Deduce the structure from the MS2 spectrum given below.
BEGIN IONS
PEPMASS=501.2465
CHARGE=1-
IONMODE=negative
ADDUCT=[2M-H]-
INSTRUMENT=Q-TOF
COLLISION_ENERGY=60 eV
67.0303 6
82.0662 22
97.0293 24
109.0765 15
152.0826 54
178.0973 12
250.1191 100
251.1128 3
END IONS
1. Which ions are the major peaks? 250.1191 C12H16N3O3-; 178.0973 C9H12N3O-; 152.0826 C7H10N3O-; 109.0765 C6H9N2-; 97.0293 C5H5O2-; 82.0662 C5H8N-; 67.0303 C3H3N2-
2. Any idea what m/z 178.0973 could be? C9H12N3O-
3. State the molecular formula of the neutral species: C12H17N3O3
4. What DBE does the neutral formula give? 6
5. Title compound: (1r,3r)-3-(1-propyl-1H-pyrazole-5-amido)cyclobutane-1-carboxylic acid
6. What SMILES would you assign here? CCCn1nccc1C(=O)NC1CC(C(=O)O)C1
